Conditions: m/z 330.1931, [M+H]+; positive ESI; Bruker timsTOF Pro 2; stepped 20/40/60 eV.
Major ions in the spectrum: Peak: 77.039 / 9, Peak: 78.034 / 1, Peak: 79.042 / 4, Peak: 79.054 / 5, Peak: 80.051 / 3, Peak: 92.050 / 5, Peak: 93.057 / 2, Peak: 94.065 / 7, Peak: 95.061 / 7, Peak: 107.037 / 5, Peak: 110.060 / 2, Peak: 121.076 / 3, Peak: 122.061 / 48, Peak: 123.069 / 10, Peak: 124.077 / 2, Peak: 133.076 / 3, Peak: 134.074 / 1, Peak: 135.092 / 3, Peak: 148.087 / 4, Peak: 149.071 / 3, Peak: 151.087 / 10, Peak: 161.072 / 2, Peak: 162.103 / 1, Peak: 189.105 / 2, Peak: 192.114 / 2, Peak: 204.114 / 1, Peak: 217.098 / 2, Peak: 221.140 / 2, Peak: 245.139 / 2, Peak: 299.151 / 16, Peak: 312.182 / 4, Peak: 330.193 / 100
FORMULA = C17H23N5O2
SMILES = C1(C(=O)NC)CN(Cc2cccc(OC)n2)CC1c1cnn(C)c1
